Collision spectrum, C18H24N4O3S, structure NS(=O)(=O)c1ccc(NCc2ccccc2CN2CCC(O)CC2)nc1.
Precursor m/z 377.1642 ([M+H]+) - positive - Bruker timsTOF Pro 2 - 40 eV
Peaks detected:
276.081  100 <C13H14N3O2S+>
105.071  31 <C8H9+>
204.140  26 <C13H18NO+>
274.065  18 <C13H12N3O2S+>
157.008  14 <C5H5N2O2S+>
184.018  9
91.055  4 <C7H7+>
195.092  4 <C13H11N2+>
175.018  3
103.055  3 <C8H7+>
